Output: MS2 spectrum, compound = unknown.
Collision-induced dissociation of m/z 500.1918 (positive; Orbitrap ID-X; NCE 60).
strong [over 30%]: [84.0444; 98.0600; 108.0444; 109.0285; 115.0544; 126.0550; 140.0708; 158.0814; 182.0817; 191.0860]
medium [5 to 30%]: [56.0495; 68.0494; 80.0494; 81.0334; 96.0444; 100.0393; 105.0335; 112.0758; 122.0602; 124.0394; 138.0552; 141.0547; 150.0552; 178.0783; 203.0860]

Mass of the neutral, [M+H]+ basis: 500.1918 - 1.0073 = 499.1845 Da
Considering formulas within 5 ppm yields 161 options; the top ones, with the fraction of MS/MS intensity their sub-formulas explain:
C21H26N9O4P 0.0 ppm, 100%
C22H26ClN9O3 -0.4 ppm, 100%
C22H25F4N5O4 +0.5 ppm, 100%
C26H29NO9 +0.6 ppm, 100%
C27H33NO4S2 -1.2 ppm, 100%
Tie-break: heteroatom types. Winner C26H29NO9 (+0.6 ppm, RDBE 13); runner-up C21H26N9O4P needs more element kinds.
With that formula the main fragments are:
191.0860 C15H11+, loss of C11H19NO9
182.0817 C9H12NO3+, loss of C17H18O6
158.0814 C7H12NO3+, loss of C19H18O6
140.0708 C7H10NO2+, loss of C19H20O7
126.0550 C6H8NO2+, loss of C20H22O7
109.0285 C6H5O2+, loss of C20H25NO7
108.0444 C6H6NO+, loss of C20H24O8
98.0600 C5H8NO+, loss of C21H22O8
84.0444 C4H6NO+, loss of C22H24O8
What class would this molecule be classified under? Carbohydrates and carbohydrate conjugates
Conclusion: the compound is COCC1OC(OC2OC(=O)C(C(O)c3ccccc3)=C2c2ccccc2)C(NC(C)=O)C(O)C1O, formula C26H29NO9.
